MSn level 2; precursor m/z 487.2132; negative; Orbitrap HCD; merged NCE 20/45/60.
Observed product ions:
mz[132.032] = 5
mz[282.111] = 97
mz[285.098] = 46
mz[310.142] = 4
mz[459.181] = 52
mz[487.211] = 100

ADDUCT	[M-H]-
FORMULA	C23H32N6O4S
SMILES	CCCc1nc(C)c2c(=O)nc(-c3cc(S(=O)(=O)N4CCN(CC)CC4)ccc3OCC)[nH]n12
